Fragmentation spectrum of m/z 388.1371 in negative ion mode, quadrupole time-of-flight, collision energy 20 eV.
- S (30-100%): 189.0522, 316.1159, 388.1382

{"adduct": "[M-H]-", "candidate_formulas": "C21H21F2NO4 (+1.3 ppm), C14H29FNO6PS (+1.7 ppm), C13H20FN7O6 (-3.9 ppm), C16H24FN3O5S (+5.9 ppm); 106 CHNOPSFCl formulas within 10 ppm", "formula": "C21H21F2NO4", "groups": "carboxylic acid, amide, benzene ring, aryl fluoride", "smiles": "O=C(O)CCN(C(=O)c1ccc(-c2ccc(F)cc2)cc1F)C1CCOCC1"}
